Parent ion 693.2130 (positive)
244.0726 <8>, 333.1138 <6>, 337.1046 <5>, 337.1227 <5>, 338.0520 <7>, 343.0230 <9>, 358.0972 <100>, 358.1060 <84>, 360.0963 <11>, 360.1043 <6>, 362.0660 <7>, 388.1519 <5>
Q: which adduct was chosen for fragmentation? [2M+Na]+. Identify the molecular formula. C16H18FN3O2S. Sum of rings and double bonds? 9. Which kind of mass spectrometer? Bruker timsTOF Pro 2. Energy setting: 20/40/60 eV combined. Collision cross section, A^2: 255.3.
